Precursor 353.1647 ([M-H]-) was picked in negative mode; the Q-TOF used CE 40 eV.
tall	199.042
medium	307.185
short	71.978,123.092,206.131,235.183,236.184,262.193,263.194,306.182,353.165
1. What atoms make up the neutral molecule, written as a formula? C16H26N4O3S
2. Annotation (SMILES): O=C(CSc1n[nH]c(=O)n1CC1CCCO1)NC1CCCCCC1
